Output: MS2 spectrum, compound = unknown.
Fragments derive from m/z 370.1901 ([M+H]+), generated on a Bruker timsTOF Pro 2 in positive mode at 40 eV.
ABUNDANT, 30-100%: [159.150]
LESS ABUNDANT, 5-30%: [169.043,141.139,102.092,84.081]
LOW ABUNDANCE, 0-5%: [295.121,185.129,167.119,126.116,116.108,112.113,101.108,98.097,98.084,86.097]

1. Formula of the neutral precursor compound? C18H28ClN3O3
2. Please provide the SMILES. c1c(OC)ccc(CCNC(=O)N2CCN(CC(C)O)C(C)C2)c1Cl
